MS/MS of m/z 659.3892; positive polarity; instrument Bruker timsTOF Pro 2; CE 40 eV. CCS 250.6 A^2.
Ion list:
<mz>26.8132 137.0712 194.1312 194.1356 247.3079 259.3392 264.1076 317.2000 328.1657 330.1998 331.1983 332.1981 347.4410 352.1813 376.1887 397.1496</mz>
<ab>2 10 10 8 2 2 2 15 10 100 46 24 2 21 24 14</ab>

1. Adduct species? [2M+H]+
2. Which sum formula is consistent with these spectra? C19H24FN3O
3. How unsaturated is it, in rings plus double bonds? 9
4. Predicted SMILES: Cn1cc(CCC(=O)N2CCC(Cc3cccc(F)c3)CC2)cn1
